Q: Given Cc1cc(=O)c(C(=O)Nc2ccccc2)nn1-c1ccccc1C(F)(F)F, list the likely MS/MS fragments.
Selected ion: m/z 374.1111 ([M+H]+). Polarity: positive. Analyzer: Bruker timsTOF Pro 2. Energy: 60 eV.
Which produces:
77.0398 357
127.0363 140
129.0578 161
134.0409 301
145.0270 362 C7H4F3+
155.0611 520
156.0683 293 C10H8N2+
157.0273 124
158.0402 240
164.0313 185
178.0472 347
184.0395 471
185.0490 176
186.0537 234
190.0351 150
204.0504 315
205.0580 999
210.0403 134 C10H5F3N2+
253.0598 864 C12H8F3N2O+
280.0702 84 C13H9F3N3O+
CCS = 180.5
